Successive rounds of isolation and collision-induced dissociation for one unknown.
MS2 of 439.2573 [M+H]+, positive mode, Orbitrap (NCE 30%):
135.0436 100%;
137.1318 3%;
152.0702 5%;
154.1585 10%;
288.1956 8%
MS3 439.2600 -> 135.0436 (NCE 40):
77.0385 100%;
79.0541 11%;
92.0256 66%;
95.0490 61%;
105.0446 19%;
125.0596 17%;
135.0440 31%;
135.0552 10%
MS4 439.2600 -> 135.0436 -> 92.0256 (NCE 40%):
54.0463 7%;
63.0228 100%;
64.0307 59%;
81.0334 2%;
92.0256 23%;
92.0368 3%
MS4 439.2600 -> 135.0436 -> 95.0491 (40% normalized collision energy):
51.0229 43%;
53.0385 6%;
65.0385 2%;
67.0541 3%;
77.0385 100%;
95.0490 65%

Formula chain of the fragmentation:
C26H35N2O4+ -(C18H28N2O2)-> C8H7O2+ -(C2H3O)-> C6H4O+
C26H35N2O4+ -(C18H28N2O2)-> C8H7O2+ -(C2O)-> C6H7O+
Which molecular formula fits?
C26H34N2O4
Structure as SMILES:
COc1ccc(C(=O)NCC2(C)CC(NC(=O)c3ccc(OC)cc3)CC(C)(C)C2)cc1
